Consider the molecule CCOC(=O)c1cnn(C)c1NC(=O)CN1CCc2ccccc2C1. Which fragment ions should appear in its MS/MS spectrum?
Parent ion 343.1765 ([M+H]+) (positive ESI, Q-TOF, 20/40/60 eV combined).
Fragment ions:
mass	I
146.097	100
297.135	91
343.178	19
117.070	17
172.076	9
136.051	8
144.081	8
131.074	7
Collision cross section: 181.9
